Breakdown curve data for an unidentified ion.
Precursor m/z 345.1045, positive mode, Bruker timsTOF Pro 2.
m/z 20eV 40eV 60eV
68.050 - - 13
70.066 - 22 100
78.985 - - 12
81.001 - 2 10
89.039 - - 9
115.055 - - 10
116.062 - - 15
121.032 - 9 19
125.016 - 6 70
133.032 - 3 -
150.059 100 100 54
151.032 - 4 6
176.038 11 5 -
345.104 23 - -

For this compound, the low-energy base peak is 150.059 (C5H12NO2S+) and the high-energy base peak is 70.066 (C4H8N+).
{"adduct": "[M+H]+", "fragments": "176.038 C6H10NO3S+; 150.059 C5H12NO2S+; 125.016 C7H6Cl+; 121.032 C4H9O2S+; 116.062 C9H8+; 78.985 CH3O2S+; 70.066 C4H8N+; 68.050 C4H6N+", "formula": "C15H21ClN2O3S", "smiles": "CS(=O)(=O)C1CCN(C(=O)NCCCc2ccc(Cl)cc2)C1"}
